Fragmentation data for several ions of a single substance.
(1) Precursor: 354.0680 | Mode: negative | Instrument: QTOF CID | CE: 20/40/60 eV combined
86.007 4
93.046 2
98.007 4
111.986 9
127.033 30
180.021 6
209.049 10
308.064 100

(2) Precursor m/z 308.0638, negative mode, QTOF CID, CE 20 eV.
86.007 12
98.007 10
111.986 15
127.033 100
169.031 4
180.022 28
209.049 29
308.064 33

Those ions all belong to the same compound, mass 309.0698 from 354.0680 as [M+HCOO]-, 309.0711 from 308.0638 as [M-H]-.
Formula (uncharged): C14H16ClN3OS. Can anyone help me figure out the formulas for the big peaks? from the [M+HCOO]- precursor, 308.064 C14H15ClN3OS-; 209.049 C10H10ClN2O-; 127.033 C5H7N2S-; 98.007 C4H4NS-; 86.007 C3H4NS-. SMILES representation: Cc1ncc(CNC(=O)NC(C)c2ccc(Cl)cc2)s1.
